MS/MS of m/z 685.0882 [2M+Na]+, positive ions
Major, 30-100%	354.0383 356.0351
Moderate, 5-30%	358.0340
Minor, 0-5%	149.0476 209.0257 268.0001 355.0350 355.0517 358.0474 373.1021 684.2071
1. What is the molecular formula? C13H15Cl2N3O3
2. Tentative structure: CC1(C(=O)NCCOc2ncc(Cl)cc2Cl)CNC(=O)C1
3. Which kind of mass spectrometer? Bruker timsTOF Pro 2
4. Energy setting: 20/40/60 eV combined
5. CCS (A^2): 242.7
